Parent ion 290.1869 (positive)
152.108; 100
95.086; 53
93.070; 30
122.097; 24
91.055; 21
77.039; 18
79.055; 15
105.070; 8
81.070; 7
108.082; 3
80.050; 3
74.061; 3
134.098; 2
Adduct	[M+H]+
Candidate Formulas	C16H23N3O2 (+2.1 ppm), C15H28ClNO2 (-4.3 ppm), C11H24ClN7 (+5.0 ppm); 9 CHNOPSFCl formulas within 10 ppm
Formula	C16H23N3O2
Smiles	C1CCC(c2noc(CN3CC4C5CCC(O5)C4C3)n2)C1
Name	4-[(3-cyclopentyl-1,2,4-oxadiazol-5-yl)methyl]-10-oxa-4-azatricyclo[5.2.1.0,2,6]decane
Instrument	Bruker timsTOF Pro 2
Collision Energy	60 eV
Ccs	172.9
